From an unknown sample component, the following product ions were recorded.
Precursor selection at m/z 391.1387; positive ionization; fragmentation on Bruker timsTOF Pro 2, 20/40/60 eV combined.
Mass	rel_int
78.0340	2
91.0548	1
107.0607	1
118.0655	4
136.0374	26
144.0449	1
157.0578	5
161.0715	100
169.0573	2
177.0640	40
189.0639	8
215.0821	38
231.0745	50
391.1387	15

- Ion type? [M+H]+
- Which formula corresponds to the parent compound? C19H17F3N4O2
- Proposed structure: Cc1cccc2c(=O)n(CCC(=O)N(CC(F)(F)F)c3ccccn3)cnc12
- Which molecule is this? 3-(8-methyl-4-oxo-3,4-dihydroquinazolin-3-yl)-N-(pyridin-2-yl)-N-(2,2,2-trifluoroethyl)propanamide
